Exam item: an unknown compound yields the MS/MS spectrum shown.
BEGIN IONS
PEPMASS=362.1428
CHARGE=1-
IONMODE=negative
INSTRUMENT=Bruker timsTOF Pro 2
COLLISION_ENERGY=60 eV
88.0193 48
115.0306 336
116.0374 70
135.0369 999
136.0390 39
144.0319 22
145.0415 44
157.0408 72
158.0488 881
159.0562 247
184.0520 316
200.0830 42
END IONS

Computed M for [M-H]-: 362.1428 + 1.0073 = 363.1501
Of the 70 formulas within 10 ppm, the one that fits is C20H18FN5O (+1.5 ppm, RDBE 14).
Fragment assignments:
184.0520 C10H6N3O-, loss of C10H11FN2
159.0562 C9H7N2O-, loss of C11H10FN3
157.0408 C9H5N2O-, loss of C11H12FN3
145.0415 C8H5N2O-, loss of C12H12FN3
135.0369 C7H4FN2-, loss of C13H13N3O
115.0306 C7H3N2-, loss of C13H14FN3O
88.0193 C6H2N-, loss of C14H15FN4O
Result: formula C20H18FN5O, SMILES N#Cc1c(F)cccc1N1CCN(Cc2nc3ccccc3c(=O)[nH]2)CC1
A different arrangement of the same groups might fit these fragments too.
